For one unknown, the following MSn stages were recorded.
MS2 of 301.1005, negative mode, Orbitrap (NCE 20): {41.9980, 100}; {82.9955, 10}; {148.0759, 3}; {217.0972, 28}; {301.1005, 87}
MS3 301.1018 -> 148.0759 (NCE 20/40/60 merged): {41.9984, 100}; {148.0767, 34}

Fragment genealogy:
C16H17N2O2S- -(C7H7NOS)-> C9H10NO-
Q: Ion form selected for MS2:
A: [M-H]-
Q: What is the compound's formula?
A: C16H18N2O2S
Q: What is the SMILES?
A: Cc1ccc(C(=O)NCCNC(=O)c2cccs2)cc1C
